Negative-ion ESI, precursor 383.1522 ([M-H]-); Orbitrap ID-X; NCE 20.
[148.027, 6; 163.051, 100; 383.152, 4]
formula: C20H21FN4O3
fragments: 163.051 C8H7N2O2-; 148.027 C7H4N2O2-
smiles: Cn1c(=O)oc2cc(NC(=O)NCC3CCN(c4ccc(F)cc4)C3)ccc21
